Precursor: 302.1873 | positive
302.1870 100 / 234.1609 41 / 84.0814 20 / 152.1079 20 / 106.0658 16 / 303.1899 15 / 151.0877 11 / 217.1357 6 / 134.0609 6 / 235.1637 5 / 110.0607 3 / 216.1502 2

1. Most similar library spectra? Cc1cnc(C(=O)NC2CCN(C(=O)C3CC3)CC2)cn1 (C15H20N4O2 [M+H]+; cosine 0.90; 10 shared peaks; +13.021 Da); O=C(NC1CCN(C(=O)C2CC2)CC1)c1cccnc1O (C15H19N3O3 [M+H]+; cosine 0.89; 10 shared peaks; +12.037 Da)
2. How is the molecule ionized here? [M+H]+
3. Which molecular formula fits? C17H23N3O2
4. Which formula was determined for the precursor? C17H24N3O2+
5. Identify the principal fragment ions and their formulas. 234.1609 C13H20N3O+, 152.1079 C9H14NO+, 151.0877 C8H11N2O+, 106.0658 C7H8N+, 84.0814 C5H10N+
6. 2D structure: C1CN(C(=O)C2CC2)CCC1NC(=O)c1cc(CC)ccn1
7. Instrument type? Bruker timsTOF Pro 2
8. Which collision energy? stepped 20/40/60 eV
